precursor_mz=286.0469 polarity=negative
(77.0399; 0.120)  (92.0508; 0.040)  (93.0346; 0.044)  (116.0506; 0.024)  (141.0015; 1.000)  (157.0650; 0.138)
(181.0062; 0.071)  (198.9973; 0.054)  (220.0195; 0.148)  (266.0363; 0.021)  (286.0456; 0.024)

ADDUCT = [M-H]-
FORMULA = C11H11F2N3O2S
FRAGMENTS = 220.0195 C9H6N3O2S-, 141.0015 C6H5O2S-, 77.0399 C6H5-
SMILES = O=S(=O)(Nc1ccn(CC(F)F)n1)c1ccccc1
INSTRUMENT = Bruker timsTOF Pro 2
COLLISION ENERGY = 40 eV
CCS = 160.0
